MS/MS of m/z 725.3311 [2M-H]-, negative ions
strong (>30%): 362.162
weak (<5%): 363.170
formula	C20H21N5O2
precursor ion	C40H41N10O4-
fragments	362.162 C20H20N5O2-
instrument	Bruker timsTOF Pro 2
collision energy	20 eV
ccs	276.2
